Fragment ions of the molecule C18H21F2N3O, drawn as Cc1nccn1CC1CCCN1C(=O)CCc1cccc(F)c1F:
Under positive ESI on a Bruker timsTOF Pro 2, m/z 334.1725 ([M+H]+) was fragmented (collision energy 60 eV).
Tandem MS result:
strong (>30%): 84.0815 101.0392 127.0358 141.0514
medium (5-30%): 68.0502 82.0658 83.0734 91.0550 97.0891 115.0361 121.0453 125.0839 129.0455
weak (<5%): 75.0236 96.0815 252.1200
Ion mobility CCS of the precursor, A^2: 168.4
